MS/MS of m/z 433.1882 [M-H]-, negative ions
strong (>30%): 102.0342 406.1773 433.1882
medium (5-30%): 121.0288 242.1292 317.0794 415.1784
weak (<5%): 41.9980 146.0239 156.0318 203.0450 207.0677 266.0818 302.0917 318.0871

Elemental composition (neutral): C24H26N4O4. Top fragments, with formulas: 302.0917 C18H12N3O2-; 242.1292 C14H16N3O-; 156.0318 C9H4N2O-; 146.0239 C8H4NO2-; 121.0288 C7H5O2-; 102.0342 C7H4N-. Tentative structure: COC(=O)c1ccc(C(=O)NCc2nn(CCN3CCCC3)c(=O)c3ccccc23)cc1. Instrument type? Orbitrap ID-X. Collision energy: NCE 20/30/60 merged.
